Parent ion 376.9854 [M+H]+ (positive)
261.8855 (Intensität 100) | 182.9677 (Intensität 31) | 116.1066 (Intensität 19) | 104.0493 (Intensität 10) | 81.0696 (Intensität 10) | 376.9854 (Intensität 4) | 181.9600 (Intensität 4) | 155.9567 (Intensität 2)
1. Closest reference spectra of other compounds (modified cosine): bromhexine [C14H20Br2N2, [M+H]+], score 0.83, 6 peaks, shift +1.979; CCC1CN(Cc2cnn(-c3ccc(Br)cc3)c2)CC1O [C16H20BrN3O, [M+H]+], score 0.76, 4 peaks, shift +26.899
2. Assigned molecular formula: C13H18Br2N2O
3. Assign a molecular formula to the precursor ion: C13H19Br2N2O+
4. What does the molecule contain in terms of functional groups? alcohol; secondary amine; aniline nitrogen; benzene ring; aryl bromide
5. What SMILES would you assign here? Nc1c(Br)cc(Br)cc1CNC1CCC(O)CC1
6. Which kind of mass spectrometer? Orbitrap ID-X
7. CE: NCE 20/30/60 merged
